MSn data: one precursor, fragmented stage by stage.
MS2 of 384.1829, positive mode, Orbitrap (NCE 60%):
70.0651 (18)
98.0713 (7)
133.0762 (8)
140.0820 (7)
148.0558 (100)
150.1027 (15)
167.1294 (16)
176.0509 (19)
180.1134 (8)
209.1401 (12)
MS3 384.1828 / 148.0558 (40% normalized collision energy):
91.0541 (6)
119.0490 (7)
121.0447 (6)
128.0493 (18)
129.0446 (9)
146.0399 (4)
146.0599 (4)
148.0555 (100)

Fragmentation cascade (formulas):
C20H23FN5O2+, minus C11H16N4O2 gives C9H7FN+
adduct	[M+H]+
formula	C20H22FN5O2
smiles	CC(=O)Nc1cn[nH]c1C1CCCN(C(=O)Cc2c[nH]c3cc(F)ccc23)C1
